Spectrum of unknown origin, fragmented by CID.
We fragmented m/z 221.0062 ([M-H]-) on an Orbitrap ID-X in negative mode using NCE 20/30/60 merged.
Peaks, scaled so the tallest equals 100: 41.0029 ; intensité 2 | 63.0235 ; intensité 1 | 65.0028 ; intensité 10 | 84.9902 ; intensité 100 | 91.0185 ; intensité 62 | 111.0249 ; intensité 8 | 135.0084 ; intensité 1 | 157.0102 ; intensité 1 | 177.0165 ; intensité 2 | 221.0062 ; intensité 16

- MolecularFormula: C8H5F3O4
- Proposed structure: c1(C(=O)O)cccc(O)c1OC(F)(F)F
- Common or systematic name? 3-hydroxy-2-(trifluoromethoxy)benzoic acid
